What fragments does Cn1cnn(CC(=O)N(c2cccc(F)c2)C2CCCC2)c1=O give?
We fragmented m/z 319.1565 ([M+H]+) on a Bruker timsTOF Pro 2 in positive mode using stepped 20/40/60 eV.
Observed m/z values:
over 30%: 112.0509 251.0948
5 to 30%: 140.0460 319.1574
up to 5%: 124.0564 233.0845
